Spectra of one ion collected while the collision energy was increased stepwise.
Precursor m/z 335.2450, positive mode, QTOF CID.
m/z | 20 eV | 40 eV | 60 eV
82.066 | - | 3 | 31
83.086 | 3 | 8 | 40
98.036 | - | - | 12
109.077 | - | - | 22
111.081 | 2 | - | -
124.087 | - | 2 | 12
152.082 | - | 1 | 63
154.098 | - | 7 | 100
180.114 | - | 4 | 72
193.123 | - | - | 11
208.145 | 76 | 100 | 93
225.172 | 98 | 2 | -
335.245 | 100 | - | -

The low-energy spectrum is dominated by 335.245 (C18H31N4O2+), the high-energy spectrum by 154.098 (C7H12N3O+).
Question: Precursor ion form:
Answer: [M+H]+
Question: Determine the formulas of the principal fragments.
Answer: 225.172 C11H21N4O+; 208.145 C11H18N3O+; 180.114 C9H14N3O+; 154.098 C7H12N3O+; 152.082 C7H10N3O+; 124.087 C6H10N3+; 109.077 C6H9N2+; 98.036 C3H4N3O+
Question: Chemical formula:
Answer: C18H30N4O2
Question: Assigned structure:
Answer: CC(C)(C)c1nc(N2CCC(NC(=O)CC3CCCC3)CC2)no1
